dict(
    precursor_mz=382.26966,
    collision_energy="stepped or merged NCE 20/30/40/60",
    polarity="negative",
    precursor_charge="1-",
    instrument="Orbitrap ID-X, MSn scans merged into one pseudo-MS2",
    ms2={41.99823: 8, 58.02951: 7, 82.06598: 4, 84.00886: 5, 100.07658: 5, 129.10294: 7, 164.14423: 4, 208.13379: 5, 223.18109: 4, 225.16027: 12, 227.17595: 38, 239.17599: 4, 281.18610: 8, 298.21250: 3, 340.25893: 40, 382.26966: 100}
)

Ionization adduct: [M-H]-. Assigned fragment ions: 340.25893 C18H34N3O3-; 281.18610 C15H25N2O3-; 227.17595 C12H23N2O2-; 225.16027 C12H21N2O2-; 129.10294 C6H13N2O-; 84.00886 C3H2NO2-; 58.02951 C2H4NO-; 41.99823 CNO-. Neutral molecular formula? C20H37N3O4. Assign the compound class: Amino acids, peptides, and analogues. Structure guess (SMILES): CCCCC(C=O)NC(=O)C(CC(C)C)NC(=O)C(CC(C)C)NC(C)=O. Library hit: Calpain inhibitor I.
